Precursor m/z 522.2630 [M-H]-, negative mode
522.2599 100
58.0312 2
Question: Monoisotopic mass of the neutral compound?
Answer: 523.2696
Question: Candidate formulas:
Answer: C18H44F2N7O2PS2 (-0.2 ppm), C28H42ClNO6 (+0.4 ppm), C29H37F4NO3 (-1.3 ppm), C30H33N7O2 (+1.3 ppm), C22H37F4N7OS (-2.6 ppm); 103 CHNOPSFCl formulas within 5 ppm
Question: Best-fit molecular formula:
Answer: C30H33N7O2
Question: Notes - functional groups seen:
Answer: amide; benzene ring; piperidine; pyrazole; pyrimidine
Question: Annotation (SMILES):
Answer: C=CC(=O)N1CCCC(n2nc(-c3cccc(C(=O)Nc4ccc(C(C)C)c(C)c4)c3)c3c(N)ncnc32)C1
Question: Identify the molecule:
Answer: Discontinued See A191400
Question: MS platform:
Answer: Orbitrap ID-X
Question: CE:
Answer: 20% (normalized)
